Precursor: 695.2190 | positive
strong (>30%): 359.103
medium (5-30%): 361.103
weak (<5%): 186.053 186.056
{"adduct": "[2M+Na]+", "neutral_mass": "336.1144", "formula": "C16H20N2O4S", "fragments": "359.103 C16H20N2NaO4S+", "smiles": "COc1cc(-c2nnc(SCC3CCCCO3)o2)ccc1OC", "name": "2-(3,4-dimethoxyphenyl)-5-{[(oxan-2-yl)methyl]sulfanyl}-1,3,4-oxadiazole", "instrument": "Bruker timsTOF Pro 2", "collision_energy": "40 eV", "ccs": "253.4"}
